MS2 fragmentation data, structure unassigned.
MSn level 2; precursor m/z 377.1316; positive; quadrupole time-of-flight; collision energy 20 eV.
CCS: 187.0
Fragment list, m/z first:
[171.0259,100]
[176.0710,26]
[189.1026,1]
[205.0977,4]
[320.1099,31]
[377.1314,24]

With [M+H]+ as the ion type, we get M = 377.1316 - 1.0073 = 376.1243.
For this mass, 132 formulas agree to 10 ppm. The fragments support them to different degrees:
C14H16N8O5 -0.1 ppm, 100%
C22H20N2O2S -0.6 ppm, 100%
C16H19F3N2O5 -0.8 ppm, 100%
C19H18F2N2O4 +2.3 ppm, 100%
C15H20N8S2 -2.4 ppm, 100%
On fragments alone C19H18F2N2O4 and C14H16N8O5 are a draw. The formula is C19H18F2N2O4 (+2.3 ppm, RDBE 11).
Annotated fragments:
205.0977 C11H13N2O2+, loss of C8H6F2O2
176.0710 C10H10NO2+, loss of C9H9F2NO2
171.0259 C8H5F2O2+, loss of C11H14N2O2
Structural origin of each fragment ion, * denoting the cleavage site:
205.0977 *N(C)C(=O)c1cc2c([nH]c1=O)CCCC2
176.0710 *C(=O)c1cc2c([nH]c1=O)CCCC2
171.0259 *Cc1ccc2c(c1)OC(F)(F)O2
Spectrum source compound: CN(Cc1ccc2c(c1)OC(F)(F)O2)C(=O)c1cc2c([nH]c1=O)CCCC2, C19H18F2N2O4.
